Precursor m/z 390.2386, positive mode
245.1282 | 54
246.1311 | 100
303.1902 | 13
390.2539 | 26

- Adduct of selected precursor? [M+H]+
- Formula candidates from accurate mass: C21H31N3O4 (-0.3 ppm), C13H33ClFN7O3 (-1.1 ppm), C17H35F3NO3P (+1.7 ppm), C20H34F2NO2P (+4.6 ppm); 23 CHNOPSFCl formulas within 5 ppm
- Molecular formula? C21H31N3O4
- Which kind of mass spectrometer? Orbitrap ID-X
- Collision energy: NCE 30%
